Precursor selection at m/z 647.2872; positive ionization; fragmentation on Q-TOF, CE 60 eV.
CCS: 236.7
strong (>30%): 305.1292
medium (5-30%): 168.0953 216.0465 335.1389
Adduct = [2M+Na]+
Formula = C15H21FN2O4
